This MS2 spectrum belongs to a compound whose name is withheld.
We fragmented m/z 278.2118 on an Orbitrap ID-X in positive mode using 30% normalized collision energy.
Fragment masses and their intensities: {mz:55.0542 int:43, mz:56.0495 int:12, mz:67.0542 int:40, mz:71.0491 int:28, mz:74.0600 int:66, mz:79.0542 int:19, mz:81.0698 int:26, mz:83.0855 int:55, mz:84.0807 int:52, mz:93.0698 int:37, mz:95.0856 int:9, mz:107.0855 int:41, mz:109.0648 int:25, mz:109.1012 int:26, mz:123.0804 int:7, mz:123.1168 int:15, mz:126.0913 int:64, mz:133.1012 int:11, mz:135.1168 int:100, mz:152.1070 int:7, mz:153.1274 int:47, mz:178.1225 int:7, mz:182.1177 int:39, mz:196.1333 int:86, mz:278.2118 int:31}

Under [M+H-H2O]+, neutral M equals 278.2118 + 17.0033 = 295.2151 Da.
5 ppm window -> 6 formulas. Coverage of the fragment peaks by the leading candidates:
C10H29N7OS -1.2 ppm, 32%
C17H29NO3 +1.2 ppm, 100%
C14H30FNO4 -2.7 ppm, 30%
C12H30ClN5O +4.1 ppm, 19%
C11H30N5O2P +4.7 ppm, 56%
Evidence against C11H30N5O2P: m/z 182.1177 is matched only by C10H16NO2+ from C17H29NO3.
Fragment-based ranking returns C17H29NO3; error = +1.2 ppm, RDBE = 4.
Going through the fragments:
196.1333 C11H18NO2+, loss of C6H10
135.1168 C10H15+, loss of C7H13NO2
126.0913 C7H12NO+, loss of C10H16O
83.0855 C6H11+, loss of C11H17NO2
74.0600 C3H8NO+, loss of C14H20O
Substructure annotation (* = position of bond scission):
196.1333 *C(=O)NC1CCOC2(CCCCC2)C1
126.0913 *NC(=O)CC(*)(C)C1CC1
Everything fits CC(O)(CC(=O)NC1CCOC2(CCCCC2)C1)C1CC1, a C17H29NO3 molecule.
